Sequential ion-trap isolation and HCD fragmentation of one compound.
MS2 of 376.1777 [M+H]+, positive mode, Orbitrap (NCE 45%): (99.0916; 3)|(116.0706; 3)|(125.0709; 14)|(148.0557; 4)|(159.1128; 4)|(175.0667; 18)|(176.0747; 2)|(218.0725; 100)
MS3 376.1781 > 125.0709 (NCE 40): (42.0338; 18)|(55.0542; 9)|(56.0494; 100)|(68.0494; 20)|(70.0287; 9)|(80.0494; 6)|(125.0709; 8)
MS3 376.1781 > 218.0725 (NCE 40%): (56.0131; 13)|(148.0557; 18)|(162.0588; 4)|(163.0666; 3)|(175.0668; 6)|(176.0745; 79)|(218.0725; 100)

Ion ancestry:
C18H23FN5O3+ -(C12H14FN3O2)-> C6H9N2O+
C18H23FN5O3+ -(C7H14N2O2)-> C11H9FN3O+
1. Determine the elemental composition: C18H22FN5O3
2. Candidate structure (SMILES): COCC(=O)N1CCN(C(=O)NCc2ccc(-n3ccnc3)c(F)c2)CC1
